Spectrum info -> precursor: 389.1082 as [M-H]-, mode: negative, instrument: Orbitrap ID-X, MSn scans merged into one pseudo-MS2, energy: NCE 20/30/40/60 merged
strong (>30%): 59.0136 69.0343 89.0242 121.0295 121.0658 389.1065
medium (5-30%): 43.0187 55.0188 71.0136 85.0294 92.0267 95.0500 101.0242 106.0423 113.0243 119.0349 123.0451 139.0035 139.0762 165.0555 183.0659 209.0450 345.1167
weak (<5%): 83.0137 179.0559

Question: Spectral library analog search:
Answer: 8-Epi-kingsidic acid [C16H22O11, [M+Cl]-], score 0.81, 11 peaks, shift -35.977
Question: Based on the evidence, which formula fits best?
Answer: C16H22O11
Question: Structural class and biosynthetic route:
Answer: Terpenoids > Monoterpenoids > Secoiridoid monoterpenoids
Question: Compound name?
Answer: Secologanoside
Question: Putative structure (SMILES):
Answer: C=CC1C(OC2OC(CO)C(O)C(O)C2O)OC=C(C(=O)O)C1CC(=O)O
Question: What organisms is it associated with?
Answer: Sinoadina racemosa, Poraqueiba guianensis, Olea europaea, Lonicera japonica, among others
